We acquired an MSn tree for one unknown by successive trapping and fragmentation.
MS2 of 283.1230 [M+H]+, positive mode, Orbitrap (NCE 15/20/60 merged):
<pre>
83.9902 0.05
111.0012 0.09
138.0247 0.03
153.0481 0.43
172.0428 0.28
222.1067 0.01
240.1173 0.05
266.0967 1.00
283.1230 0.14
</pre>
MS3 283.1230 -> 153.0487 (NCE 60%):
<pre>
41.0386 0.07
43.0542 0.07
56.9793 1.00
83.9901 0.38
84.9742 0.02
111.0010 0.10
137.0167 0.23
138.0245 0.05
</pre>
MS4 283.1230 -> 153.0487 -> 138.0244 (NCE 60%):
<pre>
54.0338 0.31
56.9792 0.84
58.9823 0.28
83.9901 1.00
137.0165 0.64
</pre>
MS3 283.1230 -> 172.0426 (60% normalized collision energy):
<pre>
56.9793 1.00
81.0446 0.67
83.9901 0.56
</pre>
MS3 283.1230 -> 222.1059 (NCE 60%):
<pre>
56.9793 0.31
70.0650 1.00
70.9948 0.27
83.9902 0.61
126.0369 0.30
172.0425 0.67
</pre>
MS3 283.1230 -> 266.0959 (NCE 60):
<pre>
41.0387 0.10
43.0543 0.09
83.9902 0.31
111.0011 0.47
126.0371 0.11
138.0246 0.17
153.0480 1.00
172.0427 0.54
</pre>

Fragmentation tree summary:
C12H19N4O2S+ -(C5H10N2O2)-> C7H9N2S+ -(CH3)-> C6H6N2S+
C12H19N4O2S+ -(CH3NO2)-> C11H16N3S+
C12H19N4O2S+ -(H3N)-> C12H16N3O2S+
FORMULA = C12H18N4O2S
SMILES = CC(C)c1nc(C(=O)NC2CCN(C(N)=O)C2)cs1
